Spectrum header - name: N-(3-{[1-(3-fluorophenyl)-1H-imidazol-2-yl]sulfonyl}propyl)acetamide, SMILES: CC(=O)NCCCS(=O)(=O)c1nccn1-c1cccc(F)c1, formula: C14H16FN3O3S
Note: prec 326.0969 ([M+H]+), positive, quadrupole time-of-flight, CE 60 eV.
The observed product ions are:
[177.0459,5%], [175.0668,4%], [163.0670,100%] [C9H8FN2+], [150.0354,8%], [136.0556,39%], [135.0484,19%], [134.0410,5%], [122.0405,28%], [116.0498,5%], [109.0452,66%] [C7H6F+], [100.0758,15%] [C5H10NO+], [95.0289,9%] [C6H4F+]
